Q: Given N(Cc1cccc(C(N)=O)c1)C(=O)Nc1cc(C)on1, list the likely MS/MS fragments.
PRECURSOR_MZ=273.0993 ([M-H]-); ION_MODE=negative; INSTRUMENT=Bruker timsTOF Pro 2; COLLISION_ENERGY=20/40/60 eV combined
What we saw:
82.0297=17% C4H4NO-;
97.0280=47%;
97.0401=14% C4H5N2O-;
139.0388=66%;
175.0503=19% C9H7N2O2-;
231.0890=23% C11H11N4O2-;
273.0998=100% C13H13N4O3-
